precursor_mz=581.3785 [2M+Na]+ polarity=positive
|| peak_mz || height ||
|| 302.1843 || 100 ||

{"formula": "C15H25N3O2", "instrument": "Bruker timsTOF Pro 2", "collision_energy": "20 eV", "ccs": "249.6"}
